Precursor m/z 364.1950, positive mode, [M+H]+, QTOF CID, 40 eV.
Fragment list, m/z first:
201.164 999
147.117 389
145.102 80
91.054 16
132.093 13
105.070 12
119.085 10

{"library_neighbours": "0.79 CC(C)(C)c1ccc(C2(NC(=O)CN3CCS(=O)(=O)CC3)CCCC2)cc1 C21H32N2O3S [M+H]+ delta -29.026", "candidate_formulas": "C20H29NO3S (+2.5 ppm), C12H28ClF2N5O3 (+7.8 ppm), C17H31ClFN3S (-9.4 ppm); 41 CHNOPSFCl formulas within 10 ppm", "formula": "C20H29NO3S", "groups": "amide; sulfone; benzene ring", "smiles": "CC(C)(C)c1ccc(C2(C(=O)NC3CCS(=O)(=O)C3)CCCC2)cc1"}
